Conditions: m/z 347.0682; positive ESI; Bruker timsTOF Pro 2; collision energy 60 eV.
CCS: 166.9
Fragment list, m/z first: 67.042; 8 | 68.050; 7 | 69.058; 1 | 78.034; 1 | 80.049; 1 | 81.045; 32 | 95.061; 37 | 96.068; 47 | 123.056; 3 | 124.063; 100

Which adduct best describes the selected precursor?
[M+H]+
MolecularFormula:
C14H13F3N2O3S
Q: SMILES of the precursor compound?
FC(F)(F)c1ccc(C)c(S(=O)(=O)Nc2cccn(C)c2=O)c1
